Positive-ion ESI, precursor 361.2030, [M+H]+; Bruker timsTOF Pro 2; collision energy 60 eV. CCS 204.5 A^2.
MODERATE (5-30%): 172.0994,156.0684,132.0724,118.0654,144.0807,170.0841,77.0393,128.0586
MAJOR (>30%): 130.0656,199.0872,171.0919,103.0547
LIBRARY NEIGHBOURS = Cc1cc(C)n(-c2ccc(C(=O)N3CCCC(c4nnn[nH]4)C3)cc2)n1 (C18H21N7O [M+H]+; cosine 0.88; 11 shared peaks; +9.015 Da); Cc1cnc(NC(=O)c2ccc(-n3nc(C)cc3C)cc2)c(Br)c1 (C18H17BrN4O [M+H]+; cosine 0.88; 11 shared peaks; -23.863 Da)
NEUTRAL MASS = 360.1950
CANDIDATE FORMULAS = C15H30F2O7 (-0.7 ppm), C22H24N4O (+2.0 ppm), C12H25FN10S (-3.1 ppm), C11H30ClFN8S (-8.2 ppm), C22H29FOS (+9.5 ppm); 50 CHNOPSFCl formulas within 10 ppm
FORMULA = C22H24N4O
DIAGNOSTIC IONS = 77.0393 = phenyl
RDBE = 13
SMILES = Cc1cc(C)n(-c2ccc(C(=O)N3CCN(c4ccccc4)CC3)cc2)n1
